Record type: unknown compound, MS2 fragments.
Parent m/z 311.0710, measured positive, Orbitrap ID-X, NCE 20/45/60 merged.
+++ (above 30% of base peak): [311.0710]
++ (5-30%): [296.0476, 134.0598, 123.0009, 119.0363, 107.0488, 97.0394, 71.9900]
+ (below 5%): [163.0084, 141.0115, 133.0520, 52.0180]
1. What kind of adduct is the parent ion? [M+H]+
2. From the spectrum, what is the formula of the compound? C14H10N6OS
3. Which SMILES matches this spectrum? COc1ccccc1-c1nnc2sc(-c3cnccn3)nn12
